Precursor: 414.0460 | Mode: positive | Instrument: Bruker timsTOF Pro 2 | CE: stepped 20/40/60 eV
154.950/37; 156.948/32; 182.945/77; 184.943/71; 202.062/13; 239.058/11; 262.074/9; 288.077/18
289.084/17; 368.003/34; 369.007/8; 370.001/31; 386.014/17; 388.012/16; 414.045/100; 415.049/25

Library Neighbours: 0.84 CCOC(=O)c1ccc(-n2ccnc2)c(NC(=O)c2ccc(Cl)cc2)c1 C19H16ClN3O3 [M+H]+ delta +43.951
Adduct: [M+H]+
Formula: C19H16BrN3O3
Fragments: 386.014 C17H13BrN3O3+; 368.003 C17H11BrN3O2+; 288.077 C17H10N3O2+; 182.945 C7H4BrO+; 154.950 C6H4Br+
Neutral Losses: C2H4 (ethylene) to 386.014, C2H6O (ethanol) to 368.003
Smiles: CCOC(=O)c1ccc(-n2ccnc2)c(NC(=O)c2cccc(Br)c2)c1
